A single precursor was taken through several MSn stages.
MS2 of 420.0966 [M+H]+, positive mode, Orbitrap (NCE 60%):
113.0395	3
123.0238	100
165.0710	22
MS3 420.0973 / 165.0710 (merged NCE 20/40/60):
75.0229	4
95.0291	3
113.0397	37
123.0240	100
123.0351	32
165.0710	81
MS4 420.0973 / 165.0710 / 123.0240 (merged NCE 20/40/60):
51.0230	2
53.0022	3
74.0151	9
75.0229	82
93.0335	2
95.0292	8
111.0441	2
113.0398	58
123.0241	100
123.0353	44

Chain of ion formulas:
C21H24BrFNO2+, minus C11H14BrNO gives C10H10FO+, minus C3H6 gives C7H4FO+
Formula: C21H23BrFNO2. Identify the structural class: Organooxygen compounds / Carbonyl compounds. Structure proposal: O=C(CCCN1CCC(O)(c2ccc(Br)cc2)CC1)c1ccc(F)cc1. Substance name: bromperidol.
